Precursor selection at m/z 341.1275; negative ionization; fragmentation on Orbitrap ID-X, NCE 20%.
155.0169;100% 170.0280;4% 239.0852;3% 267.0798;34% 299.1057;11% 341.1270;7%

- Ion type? [M-H]-
- So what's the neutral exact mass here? 342.1362
- Candidate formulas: C15H15FN8O (-1.5 ppm), C13H25F2N2O2PS (+1.6 ppm), C14H22N4O4S (-4.1 ppm), C14H28ClO5P (-4.4 ppm); 32 CHNOPSFCl formulas within 5 ppm
- Predicted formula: C14H22N4O4S
- Structural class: Organic acids and derivatives > Carboxylic acids and derivatives > Amino acids, peptides, and analogues
- Candidate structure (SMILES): COC(=O)C(CCCN=C(N)N)NS(=O)(=O)c1ccc(C)cc1
- Name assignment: Tame
